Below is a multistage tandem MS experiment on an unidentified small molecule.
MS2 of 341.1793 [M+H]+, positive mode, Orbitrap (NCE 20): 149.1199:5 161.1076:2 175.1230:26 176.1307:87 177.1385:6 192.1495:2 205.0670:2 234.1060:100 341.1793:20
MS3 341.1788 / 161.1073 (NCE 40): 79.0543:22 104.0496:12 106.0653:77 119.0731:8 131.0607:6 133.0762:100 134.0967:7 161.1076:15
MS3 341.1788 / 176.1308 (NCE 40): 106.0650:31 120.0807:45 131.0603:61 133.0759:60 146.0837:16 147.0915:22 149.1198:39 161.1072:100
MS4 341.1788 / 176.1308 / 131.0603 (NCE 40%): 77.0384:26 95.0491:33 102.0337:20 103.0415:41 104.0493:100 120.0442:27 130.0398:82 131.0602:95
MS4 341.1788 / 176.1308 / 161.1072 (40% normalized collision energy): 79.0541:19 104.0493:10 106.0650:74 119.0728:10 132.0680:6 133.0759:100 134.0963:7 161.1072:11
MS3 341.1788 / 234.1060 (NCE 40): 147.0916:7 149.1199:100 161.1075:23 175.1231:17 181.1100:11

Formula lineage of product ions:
C19H25N4S+, minus C9H12N2S gives C10H13N2+
C19H25N4S+, minus C8H9N2S gives C11H16N2+, minus C3H9 gives C8H7N2+
C19H25N4S+, minus C8H9N2S gives C11H16N2+, minus CH3 gives C10H13N2+
C19H25N4S+, minus C7H9N gives C12H16N3S+
Q: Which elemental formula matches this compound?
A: C19H24N4S
Q: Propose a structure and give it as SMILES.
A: CCN(CC)c1ccc(C=NNC(=S)Nc2cccc(C)c2)cc1
